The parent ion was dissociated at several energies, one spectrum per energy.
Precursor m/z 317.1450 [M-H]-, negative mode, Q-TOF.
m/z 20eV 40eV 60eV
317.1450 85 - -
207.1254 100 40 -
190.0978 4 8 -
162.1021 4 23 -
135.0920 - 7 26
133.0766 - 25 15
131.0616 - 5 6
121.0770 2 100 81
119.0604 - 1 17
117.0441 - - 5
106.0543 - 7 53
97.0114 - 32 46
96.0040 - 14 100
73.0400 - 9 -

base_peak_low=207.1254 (C10H15N4O-); base_peak_high=96.0040 (C5H4S-)
Major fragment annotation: 207.1254 C10H15N4O-, 162.1021 C9H12N3-, 135.0920 C8H11N2-, 133.0766 C8H9N2-, 121.0770 C7H9N2-, 119.0604 C7H7N2-, 106.0543 C6H6N2-, 97.0114 C5H5S-. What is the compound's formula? C16H22N4OS. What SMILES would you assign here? O=C(CN1CCCC(c2ccn[nH]2)C1)NCCc1cccs1.
